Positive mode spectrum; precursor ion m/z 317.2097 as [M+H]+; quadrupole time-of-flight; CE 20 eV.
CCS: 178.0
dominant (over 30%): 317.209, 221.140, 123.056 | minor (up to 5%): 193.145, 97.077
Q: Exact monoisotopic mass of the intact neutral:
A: 316.2012
Q: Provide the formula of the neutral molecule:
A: C16H24N6O
Q: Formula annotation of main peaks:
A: 221.140 C11H17N4O+, 193.145 C10H17N4+, 123.056 C6H7N2O+
Q: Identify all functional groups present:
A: amide, piperidine, pyrazole
Q: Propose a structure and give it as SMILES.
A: Cc1nn(C)cc1C(=O)N1CCCCC1c1n[nH]c(C(C)C)n1
